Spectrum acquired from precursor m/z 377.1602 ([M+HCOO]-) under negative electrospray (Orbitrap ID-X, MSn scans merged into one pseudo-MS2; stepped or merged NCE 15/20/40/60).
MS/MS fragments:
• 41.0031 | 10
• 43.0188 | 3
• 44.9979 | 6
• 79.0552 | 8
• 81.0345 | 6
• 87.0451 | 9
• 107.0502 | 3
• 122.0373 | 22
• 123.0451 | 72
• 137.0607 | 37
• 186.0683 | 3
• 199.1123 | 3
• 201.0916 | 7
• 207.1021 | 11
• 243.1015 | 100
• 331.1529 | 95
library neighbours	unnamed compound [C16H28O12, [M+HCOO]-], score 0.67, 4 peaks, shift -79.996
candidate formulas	C19H24O5 (-1.1 ppm), C15H20F4N4 (-1.2 ppm), C13H25N4O4P (+2.0 ppm), C14H27F3O3S (-3.9 ppm); 23 CHNOPSFCl formulas within 5 ppm
formula	C19H24O5
fragments	243.1015 C15H15O3-; 207.1021 C12H15O3-; 137.0607 C8H9O2-; 123.0451 C7H7O2-; 122.0373 C7H6O2-; 87.0451 C4H7O2-; 79.0552 C6H7-; 41.0031 C2HO-
smiles	Cc1cc(O)cc(Oc2cc(C)c(CC(O)C(C)(C)O)c(O)c2)c1
name	1-[2-hydroxy-4-(3-hydroxy-5-methylphenoxy)-6-methylphenyl]-3-methylbutane-2,3-diol
